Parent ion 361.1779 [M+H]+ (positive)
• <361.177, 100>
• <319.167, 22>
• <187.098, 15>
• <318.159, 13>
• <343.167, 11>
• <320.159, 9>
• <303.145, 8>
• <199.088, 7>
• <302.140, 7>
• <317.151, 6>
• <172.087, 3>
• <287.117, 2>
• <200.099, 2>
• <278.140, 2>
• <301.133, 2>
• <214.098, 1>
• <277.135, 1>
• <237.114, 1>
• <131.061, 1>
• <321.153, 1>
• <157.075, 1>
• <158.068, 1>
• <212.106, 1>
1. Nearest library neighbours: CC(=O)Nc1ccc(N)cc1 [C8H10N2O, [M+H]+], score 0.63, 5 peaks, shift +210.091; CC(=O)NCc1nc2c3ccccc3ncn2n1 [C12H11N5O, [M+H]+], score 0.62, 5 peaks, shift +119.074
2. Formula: C20H20N6O
3. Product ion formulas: 343.167 C20H19N6+, 319.167 C18H19N6+, 317.151 C18H17N6+, 302.140 C18H16N5+
4. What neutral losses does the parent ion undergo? H2O (water) to 343.167, C2H2O (ketene) to 319.167
5. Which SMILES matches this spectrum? CC(=O)Nc1ccc(Nc2cc(C)nc3c4c(C)cc(C)nc4nn23)cc1
6. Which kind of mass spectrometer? Bruker timsTOF Pro 2
7. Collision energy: 40 eV
8. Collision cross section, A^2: 195.6
